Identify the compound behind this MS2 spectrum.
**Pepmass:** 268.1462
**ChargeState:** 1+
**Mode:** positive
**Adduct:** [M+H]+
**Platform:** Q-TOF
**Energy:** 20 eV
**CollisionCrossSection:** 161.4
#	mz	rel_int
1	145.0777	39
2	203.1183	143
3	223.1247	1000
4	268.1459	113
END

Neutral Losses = CH3NO (formamide (or NH3 + CO)) to 223.1247
Formula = C13H18FN3O2
Smiles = NC(=O)C1CC(F)CN1Cc1noc2c1CCCC2
